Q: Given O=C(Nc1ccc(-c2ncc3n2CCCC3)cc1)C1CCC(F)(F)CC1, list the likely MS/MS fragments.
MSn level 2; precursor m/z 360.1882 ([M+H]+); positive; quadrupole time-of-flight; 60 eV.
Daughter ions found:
79.056 3
96.082 5 C6H10N+
119.062 6
172.088 13
173.072 9
186.116 7
213.127 25
214.134 15 C13H16N3+
215.121 17
226.098 10 C13H12N3O+
227.105 5 C13H13N3O+
268.145 100 C16H18N3O+
298.135 3 C17H17FN3O+
299.143 3 C17H18FN3O+
340.183 21 C20H23FN3O+
360.190 6 C20H24F2N3O+
CCS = 197.7
